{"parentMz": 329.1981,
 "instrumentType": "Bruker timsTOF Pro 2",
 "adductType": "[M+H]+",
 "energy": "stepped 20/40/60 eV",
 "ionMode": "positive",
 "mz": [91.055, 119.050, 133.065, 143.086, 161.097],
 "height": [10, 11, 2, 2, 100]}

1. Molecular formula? C18H24N4O2
2. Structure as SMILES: CC1(C)Cc2cc(CN3CCC(O)(Cn4ccnn4)C3)ccc2O1
